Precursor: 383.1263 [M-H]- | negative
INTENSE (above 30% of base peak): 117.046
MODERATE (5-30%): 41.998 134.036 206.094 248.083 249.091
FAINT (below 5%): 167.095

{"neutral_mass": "384.1335", "candidate_formulas": "C21H16N6O2 (+0.3 ppm), C14H21F4N4O2P (-0.6 ppm), C20H26ClFO2S (+2.5 ppm), C19H29O2PS2 (-2.8 ppm), C16H16F4N6O (+3.7 ppm); 64 CHNOPSFCl formulas within 5 ppm", "formula": "C21H16N6O2", "fragments": "248.083 C15H10N3O-, 134.036 C6H4N3O-, 117.046 C7H5N2-, 41.998 CNO-", "smiles": "O=C(Nc1cccc(Cn2nc3ccccn3c2=O)c1)c1ccc2cncn2c1", "instrument": "Orbitrap ID-X", "collision_energy": "NCE 45"}
